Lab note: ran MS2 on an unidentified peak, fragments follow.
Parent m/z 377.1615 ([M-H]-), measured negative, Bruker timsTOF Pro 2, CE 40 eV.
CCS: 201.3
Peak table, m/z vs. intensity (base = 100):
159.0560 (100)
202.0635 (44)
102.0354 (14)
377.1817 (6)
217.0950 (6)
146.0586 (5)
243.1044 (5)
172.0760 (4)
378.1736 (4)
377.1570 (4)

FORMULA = C21H22N4O3
SMILES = COc1ccccc1N1CCC(NC(=O)c2cccc(-c3nnc(C)o3)c2)C1
